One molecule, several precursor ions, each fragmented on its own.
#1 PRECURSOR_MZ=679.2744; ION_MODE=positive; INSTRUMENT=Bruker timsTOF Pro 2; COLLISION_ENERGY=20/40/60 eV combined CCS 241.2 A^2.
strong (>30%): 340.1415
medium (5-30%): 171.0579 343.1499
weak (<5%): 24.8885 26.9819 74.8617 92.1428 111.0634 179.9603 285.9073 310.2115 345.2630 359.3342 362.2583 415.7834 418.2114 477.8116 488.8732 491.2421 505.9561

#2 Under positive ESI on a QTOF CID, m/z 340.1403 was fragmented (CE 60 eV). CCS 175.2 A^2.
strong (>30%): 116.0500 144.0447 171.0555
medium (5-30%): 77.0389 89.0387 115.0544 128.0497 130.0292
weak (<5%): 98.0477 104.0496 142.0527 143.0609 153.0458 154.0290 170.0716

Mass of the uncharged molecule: 339.1336 from 679.2744 as [2M+H]+; 339.1330 from 340.1403 as [M+H]+.
formula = C17H17N5O3
fragments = from the [M+H]+ precursor, 171.0555 C10H7N2O+, 143.0609 C9H7N2+, 128.0497 C9H6N+, 77.0389 C6H5+
smiles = Cc1nnc(COC2CN(C(=O)c3c[nH]nc3-c3ccccc3)C2)o1
